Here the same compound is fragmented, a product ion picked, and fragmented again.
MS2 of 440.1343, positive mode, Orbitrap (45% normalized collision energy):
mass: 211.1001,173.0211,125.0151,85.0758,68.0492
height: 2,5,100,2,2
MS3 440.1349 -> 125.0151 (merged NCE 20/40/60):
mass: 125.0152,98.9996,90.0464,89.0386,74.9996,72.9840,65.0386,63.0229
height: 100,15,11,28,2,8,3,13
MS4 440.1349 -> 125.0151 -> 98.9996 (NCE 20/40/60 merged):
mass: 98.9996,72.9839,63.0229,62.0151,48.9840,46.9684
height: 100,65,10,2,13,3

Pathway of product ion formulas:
C21H22ClF3N3O2+ -(C14H16F3N3O2)-> C7H6Cl+ -(C2H2)-> C5H4Cl+
{"adduct": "[M+H]+", "formula": "C21H21ClF3N3O2", "smiles": "O=C(CNC(=O)c1cccc(C(F)(F)F)c1)NC1CCN(Cc2ccc(Cl)cc2)C1", "name": "CCR2 antagonist 4"}
